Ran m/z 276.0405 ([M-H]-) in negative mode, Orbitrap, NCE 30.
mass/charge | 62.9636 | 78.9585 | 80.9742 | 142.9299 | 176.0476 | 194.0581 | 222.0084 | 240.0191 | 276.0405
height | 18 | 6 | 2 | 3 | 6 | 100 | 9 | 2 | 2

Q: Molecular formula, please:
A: C6H17NO7P2
Q: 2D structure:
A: NCCCCCC(O)(P(=O)(O)O)P(=O)(O)O
Q: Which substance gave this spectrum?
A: Neridronic acid
